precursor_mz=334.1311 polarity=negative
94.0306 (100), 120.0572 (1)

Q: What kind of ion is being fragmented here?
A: [M-H]-
Q: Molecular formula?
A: C18H17N5O2
Q: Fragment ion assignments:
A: 94.0306 C5H4NO-
Q: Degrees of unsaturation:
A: 13
Q: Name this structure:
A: 3-(pyridin-4-yloxy)-N-{5H,6H,7H,8H-[1,2,4]triazolo[1,5-a]pyridin-6-yl}benzamide
Q: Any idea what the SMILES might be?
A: O=C(NC1CCc2ncnn2C1)c1cccc(Oc2ccncc2)c1
Q: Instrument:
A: Bruker timsTOF Pro 2
Q: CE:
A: 60 eV
Q: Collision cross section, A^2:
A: 187.4
